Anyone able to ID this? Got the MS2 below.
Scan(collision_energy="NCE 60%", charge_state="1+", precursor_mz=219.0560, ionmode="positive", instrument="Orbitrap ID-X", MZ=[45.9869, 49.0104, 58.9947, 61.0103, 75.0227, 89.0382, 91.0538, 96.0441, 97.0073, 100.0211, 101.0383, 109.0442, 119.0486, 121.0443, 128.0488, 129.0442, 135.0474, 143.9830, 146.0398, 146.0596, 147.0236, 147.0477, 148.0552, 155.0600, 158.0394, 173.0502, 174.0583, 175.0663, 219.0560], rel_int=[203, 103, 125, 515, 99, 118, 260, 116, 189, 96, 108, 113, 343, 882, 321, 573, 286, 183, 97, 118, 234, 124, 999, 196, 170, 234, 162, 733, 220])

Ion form [M+H]+; neutral M computed as 219.0560 - 1.0073 = 218.0487.
Only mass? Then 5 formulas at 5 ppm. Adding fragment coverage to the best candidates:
C8H11ClF4 +0.8 ppm, 0%
C6H8ClFN6 +1.9 ppm, 25%
C11H7FN2O2 -2.0 ppm, 84%
C14H6N2O +3.3 ppm, 30%
C12H11O2P -4.3 ppm, 29%
Evidence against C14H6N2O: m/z 175.0663 is matched only by C10H8FN2+ from C11H7FN2O2.
The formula C11H7FN2O2 best accounts for the observed fragments, at -2.0 ppm and RDBE 9.
Diagnostic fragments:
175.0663 C10H8FN2+, loss of carbon dioxide (CO2)
174.0583 C10H7FN2+, loss of CHO2
173.0502 C10H6FN2+, loss of formic acid (or H2O + CO) (CH2O2)
158.0394 C10H5FN+, loss of CH3NO2
155.0600 C10H7N2+, loss of CHFO2
Structure: O=C(O)c1ccc(-c2cncnc2)cc1F (C11H7FN2O2).
